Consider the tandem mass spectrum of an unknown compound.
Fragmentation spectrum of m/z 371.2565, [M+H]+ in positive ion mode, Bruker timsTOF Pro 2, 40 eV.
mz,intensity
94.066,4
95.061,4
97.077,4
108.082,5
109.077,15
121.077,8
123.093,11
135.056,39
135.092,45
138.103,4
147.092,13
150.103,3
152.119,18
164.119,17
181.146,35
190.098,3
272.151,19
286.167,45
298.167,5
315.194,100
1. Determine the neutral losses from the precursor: C4H8 (butene) to 315.194
2. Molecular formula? C20H30N6O
3. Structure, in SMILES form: Cn1cncc1C1CNCC1CNC(=O)c1cc(C2CC2)n(C(C)(C)C)n1
